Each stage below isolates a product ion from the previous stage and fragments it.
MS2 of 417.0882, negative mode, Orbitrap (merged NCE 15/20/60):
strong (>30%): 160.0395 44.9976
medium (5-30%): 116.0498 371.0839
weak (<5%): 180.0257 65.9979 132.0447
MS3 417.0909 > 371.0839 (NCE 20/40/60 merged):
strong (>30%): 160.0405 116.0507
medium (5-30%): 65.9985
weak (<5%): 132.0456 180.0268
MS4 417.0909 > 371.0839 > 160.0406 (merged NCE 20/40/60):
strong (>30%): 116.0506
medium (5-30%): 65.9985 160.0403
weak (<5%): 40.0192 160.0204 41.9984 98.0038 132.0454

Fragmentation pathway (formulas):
C20H15F2N2O6- -(CH2O2)-> C19H13F2N2O4- -(C10H7F2NO2)-> C9H6NO2-
Question: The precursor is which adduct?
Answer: [M+HCOO]-
Question: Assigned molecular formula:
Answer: C19H14F2N2O4
Question: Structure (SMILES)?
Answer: O=C(CNC(=O)c1ccccc1)OCc1cc(-c2ccc(F)cc2F)on1
